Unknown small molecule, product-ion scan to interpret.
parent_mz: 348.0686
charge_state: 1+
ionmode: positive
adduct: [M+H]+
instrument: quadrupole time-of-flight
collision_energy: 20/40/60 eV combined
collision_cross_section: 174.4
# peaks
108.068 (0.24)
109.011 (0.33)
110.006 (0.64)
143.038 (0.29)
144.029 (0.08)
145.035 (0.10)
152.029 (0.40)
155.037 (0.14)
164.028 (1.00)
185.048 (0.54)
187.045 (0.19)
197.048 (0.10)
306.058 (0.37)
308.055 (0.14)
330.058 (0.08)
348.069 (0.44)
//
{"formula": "C15H14ClN5OS", "name": "N-[4-chloro-3-({[3-(thiophen-2-yl)-1H-1,2,4-triazol-5-yl]methyl}amino)phenyl]acetamide", "smiles": "CC(=O)Nc1ccc(Cl)c(NCc2nc(-c3cccs3)n[nH]2)c1"}
